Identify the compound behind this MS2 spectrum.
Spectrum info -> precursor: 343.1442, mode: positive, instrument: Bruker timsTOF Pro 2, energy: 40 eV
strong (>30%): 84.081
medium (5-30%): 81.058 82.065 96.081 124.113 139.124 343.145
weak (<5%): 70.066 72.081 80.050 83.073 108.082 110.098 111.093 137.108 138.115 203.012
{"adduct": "[M+H]+", "formula": "C14H22N4O4S", "smiles": "CC1CN2CCCC2CN1S(=O)(=O)c1cn(C)c(=O)n(C)c1=O", "name": "1,3-dimethyl-5-({3-methyl-octahydropyrrolo[1,2-a]pyrazin-2-yl}sulfonyl)-1,2,3,4-tetrahydropyrimidine-2,4-dione"}
